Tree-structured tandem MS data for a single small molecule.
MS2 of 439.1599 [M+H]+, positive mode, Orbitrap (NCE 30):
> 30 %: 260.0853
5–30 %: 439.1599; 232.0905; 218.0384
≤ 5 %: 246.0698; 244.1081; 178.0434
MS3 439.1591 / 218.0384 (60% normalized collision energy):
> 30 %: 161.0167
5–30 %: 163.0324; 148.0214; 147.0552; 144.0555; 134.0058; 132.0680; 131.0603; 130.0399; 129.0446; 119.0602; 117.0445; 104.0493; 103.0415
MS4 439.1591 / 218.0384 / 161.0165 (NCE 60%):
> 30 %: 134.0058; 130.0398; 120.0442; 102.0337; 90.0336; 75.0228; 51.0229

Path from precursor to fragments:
C23H24FN4O2S+, minus C13H16FNO gives C10H8N3OS+, minus C2H3NO gives C8H5N2S+
1. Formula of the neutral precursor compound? C23H23FN4O2S
2. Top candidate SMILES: CCC(SC1=Nc2ccccc2C2=NC(C(C)C)C(=O)N12)C(=O)Nc1ccc(F)cc1
